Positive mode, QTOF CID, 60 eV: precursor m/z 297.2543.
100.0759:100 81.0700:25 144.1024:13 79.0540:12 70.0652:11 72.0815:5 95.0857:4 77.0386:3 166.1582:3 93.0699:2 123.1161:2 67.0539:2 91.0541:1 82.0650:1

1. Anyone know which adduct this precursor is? [M+H]+
2. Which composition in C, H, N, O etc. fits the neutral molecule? C17H32N2O2
3. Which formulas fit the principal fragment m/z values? 144.1024 C7H14NO2+, 100.0759 C5H10NO+, 81.0700 C6H9+
4. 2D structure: CC1=CCCC(C)C1CN(C)CC(O)CN1CCOCC1
